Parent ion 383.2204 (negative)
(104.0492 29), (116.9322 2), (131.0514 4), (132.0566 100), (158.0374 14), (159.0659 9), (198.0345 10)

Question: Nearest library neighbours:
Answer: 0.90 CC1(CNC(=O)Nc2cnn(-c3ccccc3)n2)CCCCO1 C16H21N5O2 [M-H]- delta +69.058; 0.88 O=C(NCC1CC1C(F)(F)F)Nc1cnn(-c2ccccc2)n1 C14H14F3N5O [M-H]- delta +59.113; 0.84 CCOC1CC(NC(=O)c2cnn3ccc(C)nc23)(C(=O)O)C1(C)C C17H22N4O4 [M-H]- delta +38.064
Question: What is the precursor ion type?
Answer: [M-H]-
Question: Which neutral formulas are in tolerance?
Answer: C20H28N6O2 (+0.8 ppm), C19H38ClFO2S (+3.0 ppm), C19H33ClN4O2 (-4.0 ppm), C20H33FN2O2S (+7.8 ppm), C17H29F5N4 (-9.3 ppm); 52 CHNOPSFCl formulas within 10 ppm
Question: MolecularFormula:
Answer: C20H28N6O2
Question: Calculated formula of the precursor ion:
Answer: C20H27N6O2-
Question: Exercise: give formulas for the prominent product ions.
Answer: 159.0659 C8H7N4-
Question: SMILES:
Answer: O=C(NCC1(N2CCOCC2)CCCCC1)Nc1cnn(-c2ccccc2)n1
Question: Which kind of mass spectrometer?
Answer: Bruker timsTOF Pro 2
Question: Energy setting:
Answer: 60 eV
Question: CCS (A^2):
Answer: 214.6
